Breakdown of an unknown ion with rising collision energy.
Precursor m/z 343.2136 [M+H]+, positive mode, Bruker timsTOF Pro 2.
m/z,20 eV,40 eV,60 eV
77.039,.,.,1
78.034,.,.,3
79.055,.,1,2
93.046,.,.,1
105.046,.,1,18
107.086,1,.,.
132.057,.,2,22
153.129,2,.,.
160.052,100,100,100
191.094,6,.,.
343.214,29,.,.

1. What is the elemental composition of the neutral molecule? C19H26N4O2
2. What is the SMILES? C1CCC2(C1)C(OCC)CC2N(C)C(=O)c1cnn2ccc(C)nc12
